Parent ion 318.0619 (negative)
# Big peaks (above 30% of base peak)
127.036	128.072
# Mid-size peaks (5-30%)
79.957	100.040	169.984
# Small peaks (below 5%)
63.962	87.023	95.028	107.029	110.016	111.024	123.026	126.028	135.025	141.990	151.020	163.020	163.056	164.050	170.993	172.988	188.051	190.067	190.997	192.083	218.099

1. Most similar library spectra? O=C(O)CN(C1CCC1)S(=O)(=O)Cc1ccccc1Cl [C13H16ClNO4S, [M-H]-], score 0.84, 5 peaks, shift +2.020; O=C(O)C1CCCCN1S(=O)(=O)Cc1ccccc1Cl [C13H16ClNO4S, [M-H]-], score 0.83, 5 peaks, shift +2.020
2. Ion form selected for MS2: [M-H]-
3. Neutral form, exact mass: 319.0690
4. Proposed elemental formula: C13H15F2NO4S
5. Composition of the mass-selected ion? C13H14F2NO4S-
6. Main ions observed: 169.984 C7H3FO2S-, 128.072 C6H10NO2-, 127.036 C7H5F2-, 100.040 C4H6NO2-, 79.957 O3S-
7. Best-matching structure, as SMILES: c1(F)cc(F)ccc1CS(=O)(=O)N(CC(=O)O)C1CCC1
8. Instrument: Bruker timsTOF Pro 2
9. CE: 40 eV
10. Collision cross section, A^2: 174.9
